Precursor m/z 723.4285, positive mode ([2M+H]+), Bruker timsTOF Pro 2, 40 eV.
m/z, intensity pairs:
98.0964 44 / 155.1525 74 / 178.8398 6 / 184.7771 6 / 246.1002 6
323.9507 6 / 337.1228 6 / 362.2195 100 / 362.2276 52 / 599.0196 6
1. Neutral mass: 361.2114
2. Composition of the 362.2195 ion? C18H28N5O3+
3. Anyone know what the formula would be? C18H27N5O3
4. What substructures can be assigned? carboxylic acid, urea, piperidine, pyrrolidine, pyrimidine
5. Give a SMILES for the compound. Cc1cc(CNC(=O)N2CCCC(C)(C(=O)O)C2)nc(N2CCCC2)n1
